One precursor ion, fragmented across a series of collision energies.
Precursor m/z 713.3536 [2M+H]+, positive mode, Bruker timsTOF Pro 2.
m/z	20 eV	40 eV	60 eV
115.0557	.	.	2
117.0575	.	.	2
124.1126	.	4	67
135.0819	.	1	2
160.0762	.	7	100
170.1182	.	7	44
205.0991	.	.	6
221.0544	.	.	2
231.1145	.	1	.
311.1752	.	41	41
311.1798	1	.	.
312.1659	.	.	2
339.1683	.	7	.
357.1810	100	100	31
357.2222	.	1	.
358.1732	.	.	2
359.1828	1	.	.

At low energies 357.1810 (C20H25N2O4+) dominates the spectrum; 160.0762 (C10H10NO+) does so at high energies.
Q: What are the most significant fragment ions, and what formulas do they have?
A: 357.1810 C20H25N2O4+; 311.1752 C19H23N2O2+; 170.1182 C9H16NO2+; 160.0762 C10H10NO+; 124.1126 C8H14N+
Q: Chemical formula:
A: C20H24N2O4
Q: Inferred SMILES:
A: CN1C(=O)CC(C(=O)N2C(C(=O)O)CC3CCCCC32)c2ccccc21
Q: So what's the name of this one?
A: 1-(1-methyl-2-oxo-1,2,3,4-tetrahydroquinoline-4-carbonyl)-octahydro-1H-indole-2-carboxylic acid
